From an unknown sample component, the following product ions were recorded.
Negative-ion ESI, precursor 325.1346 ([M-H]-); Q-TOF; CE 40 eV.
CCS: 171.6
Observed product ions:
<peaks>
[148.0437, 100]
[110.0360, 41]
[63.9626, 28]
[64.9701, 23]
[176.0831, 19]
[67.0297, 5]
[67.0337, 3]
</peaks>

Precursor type [M-H]-; M(neutral) = 325.1346 + 1.0073 = 326.1419 Da.
We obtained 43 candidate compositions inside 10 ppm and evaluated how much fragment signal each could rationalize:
C14H22N4O3S +1.9 ppm, 100%
C12H27N2O4PS -3.2 ppm, 100%
C13H27ClN2O3S -3.7 ppm, 100%
Fragment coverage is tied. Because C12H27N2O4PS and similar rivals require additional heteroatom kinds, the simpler C14H22N4O3S is chosen (+1.9 ppm; RDBE 6).
Fragment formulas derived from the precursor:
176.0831 C9H10N3O-, loss of C5H11NO2S
148.0437 C5H10NO2S-, loss of C9H11N3O
110.0360 C4H4N3O-, loss of C10H17NO2S
67.0297 C3H3N2-, loss of C11H18N2O3S
64.9701 HO2S-, loss of C14H20N4O
63.9626 O2S-, loss of C14H21N4O
Compound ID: N-cyclopentyl-1-(1H-pyrazole-3-carbonyl)piperidine-3-sulfonamide; molecular formula C14H22N4O3S; SMILES O=C(c1cc[nH]n1)N1CCCC(S(=O)(=O)NC2CCCC2)C1
Can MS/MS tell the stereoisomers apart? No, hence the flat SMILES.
